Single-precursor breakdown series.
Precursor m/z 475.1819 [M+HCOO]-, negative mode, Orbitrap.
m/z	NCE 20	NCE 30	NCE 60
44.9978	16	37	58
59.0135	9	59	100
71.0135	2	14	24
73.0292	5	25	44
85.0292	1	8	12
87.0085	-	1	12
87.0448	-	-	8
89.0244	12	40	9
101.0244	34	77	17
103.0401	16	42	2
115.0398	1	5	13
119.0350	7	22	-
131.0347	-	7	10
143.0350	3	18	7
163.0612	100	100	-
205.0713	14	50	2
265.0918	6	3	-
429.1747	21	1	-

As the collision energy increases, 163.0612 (C6H11O5-) gives way to 59.0135 (C2H3O2-) as the dominant ion.
1. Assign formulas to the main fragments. 429.1747 C20H29O10-; 205.0713 C8H13O6-; 163.0612 C6H11O5-; 143.0350 C6H7O4-; 131.0347 C5H7O4-; 119.0350 C4H7O4-; 115.0398 C5H7O3-; 103.0401 C4H7O3-
2. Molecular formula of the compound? C20H30O10
3. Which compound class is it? Organooxygen compounds / Carbohydrates and carbohydrate conjugates
4. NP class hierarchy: Shikimates and Phenylpropanoids > Phenylethanoids (C6-C2)
5. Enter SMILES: CC1OC(OCC2OC(OCCc3ccccc3)C(O)C(O)C2O)C(O)C(O)C1O
6. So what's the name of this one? 2-Phenylethyl D-rutinoside
